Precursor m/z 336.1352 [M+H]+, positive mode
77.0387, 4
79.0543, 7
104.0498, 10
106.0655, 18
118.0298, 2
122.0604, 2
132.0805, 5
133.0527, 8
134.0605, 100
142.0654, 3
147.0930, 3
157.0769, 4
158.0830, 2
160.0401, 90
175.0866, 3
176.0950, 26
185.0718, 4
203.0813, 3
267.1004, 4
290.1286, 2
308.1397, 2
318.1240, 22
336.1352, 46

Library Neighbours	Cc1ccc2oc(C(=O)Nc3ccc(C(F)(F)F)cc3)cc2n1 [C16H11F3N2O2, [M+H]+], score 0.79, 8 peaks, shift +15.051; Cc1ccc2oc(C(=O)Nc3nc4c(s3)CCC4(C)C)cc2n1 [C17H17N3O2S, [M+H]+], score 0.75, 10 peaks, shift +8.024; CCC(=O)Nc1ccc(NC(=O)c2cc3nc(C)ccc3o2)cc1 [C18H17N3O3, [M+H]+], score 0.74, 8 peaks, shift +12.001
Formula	C19H17N3O3
Fragments	318.1240 C19H16N3O2+; 176.0950 C10H12N2O+; 160.0401 C9H6NO2+; 134.0605 C8H8NO+; 106.0655 C7H8N+
Smiles	Cc1ccc2oc(C(=O)Nc3ccc4c(c3)CCCC(=O)N4)cc2n1
Instrument	Bruker timsTOF Pro 2
Collision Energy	40 eV
Ccs	194.2
